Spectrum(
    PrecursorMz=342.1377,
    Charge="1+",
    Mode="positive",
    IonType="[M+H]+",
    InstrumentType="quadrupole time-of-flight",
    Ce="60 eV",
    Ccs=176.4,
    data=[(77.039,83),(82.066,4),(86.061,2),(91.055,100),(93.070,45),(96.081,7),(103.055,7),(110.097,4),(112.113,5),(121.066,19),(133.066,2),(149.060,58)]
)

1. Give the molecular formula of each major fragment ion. 149.060 C9H9O2+, 121.066 C8H9O+, 93.070 C7H9+, 91.055 C7H7+, 77.039 C6H5+
2. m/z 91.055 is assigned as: C7H7+
3. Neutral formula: C16H23NO5S
4. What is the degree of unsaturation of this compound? 6
5. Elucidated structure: Cc1cc(S(=O)(=O)N2CCCC(C(C)O)C2)cc(C(=O)O)c1C
6. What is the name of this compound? 5-{[3-(1-hydroxyethyl)piperidin-1-yl]sulfonyl}-2,3-dimethylbenzoic acid
